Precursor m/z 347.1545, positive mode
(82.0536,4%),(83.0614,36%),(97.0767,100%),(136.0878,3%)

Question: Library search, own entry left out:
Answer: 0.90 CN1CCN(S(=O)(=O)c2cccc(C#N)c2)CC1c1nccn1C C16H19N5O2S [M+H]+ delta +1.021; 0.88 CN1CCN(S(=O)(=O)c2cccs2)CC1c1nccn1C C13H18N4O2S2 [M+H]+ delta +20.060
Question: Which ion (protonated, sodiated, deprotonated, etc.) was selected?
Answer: [M+H]+
Question: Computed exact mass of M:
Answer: 346.1463
Question: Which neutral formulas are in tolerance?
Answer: C13H25ClF2N2O4 (+0.4 ppm), C17H22N4O2S (+2.5 ppm), C11H22ClF3N6O (-6.8 ppm); 69 CHNOPSFCl formulas within 10 ppm
Question: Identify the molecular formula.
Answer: C17H22N4O2S
Question: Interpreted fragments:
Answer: 97.0767 C5H9N2+; 83.0614 C4H7N2+; 82.0536 C4H6N2+
Question: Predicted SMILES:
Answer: C=Cc1ccc(S(=O)(=O)N2CCN(C)C(c3nccn3C)C2)cc1
Question: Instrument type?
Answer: Bruker timsTOF Pro 2
Question: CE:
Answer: 40 eV
Question: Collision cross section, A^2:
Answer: 178.4
